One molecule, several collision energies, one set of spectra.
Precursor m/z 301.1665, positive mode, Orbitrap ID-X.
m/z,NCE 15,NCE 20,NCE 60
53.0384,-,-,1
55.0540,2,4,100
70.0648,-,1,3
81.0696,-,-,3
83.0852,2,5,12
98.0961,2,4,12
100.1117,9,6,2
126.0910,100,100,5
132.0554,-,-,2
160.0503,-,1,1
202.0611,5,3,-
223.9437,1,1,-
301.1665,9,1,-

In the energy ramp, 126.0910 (C7H12NO+) starts as the base peak and 55.0540 (C4H7+) ends as it.
- Ion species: [M+H]+
- What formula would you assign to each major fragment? 126.0910 C7H12NO+; 98.0961 C6H12N+; 83.0852 C6H11+; 55.0540 C4H7+
- MolecularFormula: C16H20N4O2
- Identify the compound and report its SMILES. Cc1nc(-c2ccccc2NC(=O)N2CCCCCC2)no1
